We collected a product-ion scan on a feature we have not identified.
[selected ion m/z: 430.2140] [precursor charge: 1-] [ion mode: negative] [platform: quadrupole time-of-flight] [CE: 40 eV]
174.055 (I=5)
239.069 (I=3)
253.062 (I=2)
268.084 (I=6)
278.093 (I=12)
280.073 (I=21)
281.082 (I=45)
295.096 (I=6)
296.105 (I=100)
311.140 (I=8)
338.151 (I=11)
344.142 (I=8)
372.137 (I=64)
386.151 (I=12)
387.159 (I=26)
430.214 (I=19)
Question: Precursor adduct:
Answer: [M-H]-
Question: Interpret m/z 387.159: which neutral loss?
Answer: C3H7
Question: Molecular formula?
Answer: C26H29N3O3
Question: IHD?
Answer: 14
Question: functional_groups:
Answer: methoxy; tertiary amine; benzene ring; pyrimidine
Question: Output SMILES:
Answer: CCCOc1ccc(C=Cc2nc3c(c(=O)[nH]2)CN(Cc2ccccc2)CC3)cc1OC
